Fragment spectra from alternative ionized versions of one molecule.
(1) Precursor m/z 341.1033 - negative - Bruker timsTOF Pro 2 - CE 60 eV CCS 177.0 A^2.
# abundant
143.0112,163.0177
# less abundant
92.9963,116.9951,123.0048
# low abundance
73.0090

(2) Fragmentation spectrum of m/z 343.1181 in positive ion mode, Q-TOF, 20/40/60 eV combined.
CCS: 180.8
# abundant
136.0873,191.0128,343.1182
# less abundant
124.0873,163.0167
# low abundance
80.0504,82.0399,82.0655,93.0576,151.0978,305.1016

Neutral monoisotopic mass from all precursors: 342.1106 from 341.1033 as [M-H]-; 342.1108 from 343.1181 as [M+H]+.
Formula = C15H14F4N4O
Fragments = from the [M+H]+ precursor, 191.0128 C8H3F4O+, 163.0167 C7H3F4+, 136.0873 C7H10N3+, 124.0873 C6H10N3+
Smiles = O=C(NCc1nnc2n1CCCC2)c1ccc(C(F)(F)F)c(F)c1
